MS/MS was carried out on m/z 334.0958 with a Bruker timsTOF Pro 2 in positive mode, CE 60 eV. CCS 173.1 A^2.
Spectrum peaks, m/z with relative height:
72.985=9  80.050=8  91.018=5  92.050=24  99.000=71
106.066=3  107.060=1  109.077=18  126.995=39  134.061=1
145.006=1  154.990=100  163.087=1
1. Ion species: [M+H]+
2. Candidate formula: C16H16ClN3O3
3. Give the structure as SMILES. c1c(C(=O)NCCC(=O)NCc2cccnc2)ccc(O)c1Cl
